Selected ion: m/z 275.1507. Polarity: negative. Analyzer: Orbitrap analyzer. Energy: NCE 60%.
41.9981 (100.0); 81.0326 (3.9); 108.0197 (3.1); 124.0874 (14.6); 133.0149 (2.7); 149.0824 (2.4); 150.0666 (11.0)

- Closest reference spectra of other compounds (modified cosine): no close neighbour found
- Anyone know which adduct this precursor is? [M-H]-
- Formula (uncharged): C14H20N4O2
- Tentative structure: CC(C)c1[nH]nc(C(N)=O)c1NC(=O)CCCC#CC
